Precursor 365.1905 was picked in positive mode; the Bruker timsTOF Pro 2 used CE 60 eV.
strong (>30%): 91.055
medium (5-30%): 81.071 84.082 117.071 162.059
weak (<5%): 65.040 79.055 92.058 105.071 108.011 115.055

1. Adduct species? [M+H]+
2. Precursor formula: C19H29N2O3S+
3. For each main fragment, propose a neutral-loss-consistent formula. 162.059 C6H12NO2S+, 117.071 C9H9+, 91.055 C7H7+, 84.082 C5H10N+, 81.071 C6H9+
4. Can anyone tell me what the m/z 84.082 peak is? C5H10N+
5. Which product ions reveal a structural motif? 91.055 = benzyl/tropylium
6. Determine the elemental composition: C19H28N2O3S
7. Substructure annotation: amide; sulfonamide; benzene ring; pyrrolidine
8. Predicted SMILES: CS(=O)(=O)N1CCCC1CNC(=O)C1CCC(c2ccccc2)CC1
